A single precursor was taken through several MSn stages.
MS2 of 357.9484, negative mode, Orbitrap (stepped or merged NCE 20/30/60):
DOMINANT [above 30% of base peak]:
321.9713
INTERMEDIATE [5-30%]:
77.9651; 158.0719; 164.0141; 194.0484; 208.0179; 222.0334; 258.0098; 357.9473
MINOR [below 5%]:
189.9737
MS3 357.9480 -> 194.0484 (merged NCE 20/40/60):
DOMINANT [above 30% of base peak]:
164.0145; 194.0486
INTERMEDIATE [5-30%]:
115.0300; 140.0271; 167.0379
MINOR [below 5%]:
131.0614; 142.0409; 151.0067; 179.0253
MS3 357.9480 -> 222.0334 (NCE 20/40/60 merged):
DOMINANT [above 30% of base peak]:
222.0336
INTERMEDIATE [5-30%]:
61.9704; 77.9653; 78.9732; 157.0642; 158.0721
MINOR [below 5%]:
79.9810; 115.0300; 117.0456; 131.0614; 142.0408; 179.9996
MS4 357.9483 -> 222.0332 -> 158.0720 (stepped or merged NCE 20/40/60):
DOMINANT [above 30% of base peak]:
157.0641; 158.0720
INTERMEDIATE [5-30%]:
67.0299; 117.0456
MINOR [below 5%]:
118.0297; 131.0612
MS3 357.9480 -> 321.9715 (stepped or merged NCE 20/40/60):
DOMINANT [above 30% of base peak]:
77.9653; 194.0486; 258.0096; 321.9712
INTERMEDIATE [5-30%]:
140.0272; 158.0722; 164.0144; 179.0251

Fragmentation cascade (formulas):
C9H10Cl2N3O4S2- -(Cl2H2O2S)-> C9H8N3O2S-
C9H10Cl2N3O4S2- -(ClH)-> C9H9ClN3O4S2-
Q: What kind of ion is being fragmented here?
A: [M-H]-
Q: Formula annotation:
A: C9H11Cl2N3O4S2
Q: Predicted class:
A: Organoheterocyclic compounds > Thiadiazines > Benzothiadiazines
Q: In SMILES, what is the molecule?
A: c1c(S(N)(=O)=O)c(Cl)cc2c1S(=O)(=O)N(C)C(CCl)N2
Q: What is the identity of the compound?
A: methyclothiazide
